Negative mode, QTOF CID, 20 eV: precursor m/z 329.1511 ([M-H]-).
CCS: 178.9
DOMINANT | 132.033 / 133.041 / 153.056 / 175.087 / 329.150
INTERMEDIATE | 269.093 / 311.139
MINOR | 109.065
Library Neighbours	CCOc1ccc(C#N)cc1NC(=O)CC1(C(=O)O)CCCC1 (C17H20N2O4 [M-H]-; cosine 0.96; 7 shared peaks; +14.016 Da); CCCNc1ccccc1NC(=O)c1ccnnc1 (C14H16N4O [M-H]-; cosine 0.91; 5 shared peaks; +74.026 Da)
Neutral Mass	330.1580
Candidate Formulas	C18H22N2O4 (+1.3 ppm), C16H27O5P (-3.7 ppm), C16H27FN2S2 (-4.8 ppm), C11H27N2O7P (+8.4 ppm); 48 CHNOPSFCl formulas within 10 ppm
Formula	C18H22N2O4
Fragments	269.093 C15H13N2O3-; 175.087 C10H11N2O-; 153.056 C8H9O3-; 133.041 C7H5N2O-; 132.033 C7H4N2O-
Smiles	CC(C)Oc1ccc(C#N)cc1NC(=O)CC1(C(=O)O)CCCC1
Name	1-({[5-cyano-2-(propan-2-yloxy)phenyl]carbamoyl}methyl)cyclopentane-1-carboxylic acid
